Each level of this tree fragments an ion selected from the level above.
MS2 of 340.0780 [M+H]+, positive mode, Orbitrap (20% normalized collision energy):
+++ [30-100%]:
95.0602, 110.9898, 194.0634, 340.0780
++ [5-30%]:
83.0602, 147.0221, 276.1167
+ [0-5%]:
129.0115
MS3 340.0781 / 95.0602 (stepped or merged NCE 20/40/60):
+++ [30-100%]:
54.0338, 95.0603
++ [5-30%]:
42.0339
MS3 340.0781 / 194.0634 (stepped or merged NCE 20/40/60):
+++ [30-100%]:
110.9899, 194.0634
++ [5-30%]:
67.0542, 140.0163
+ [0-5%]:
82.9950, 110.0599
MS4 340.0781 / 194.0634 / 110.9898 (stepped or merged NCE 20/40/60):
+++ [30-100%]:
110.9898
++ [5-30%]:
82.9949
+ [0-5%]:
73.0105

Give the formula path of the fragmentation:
C14H18N3O3S2+, minus C4H6N2O2S gives C10H12NOS+, minus C5H9N gives C5H3OS+
- Which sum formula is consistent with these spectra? C14H17N3O3S2
- What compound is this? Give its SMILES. Cn1ccnc1S(=O)(=O)C1CCN(C(=O)c2ccsc2)CC1
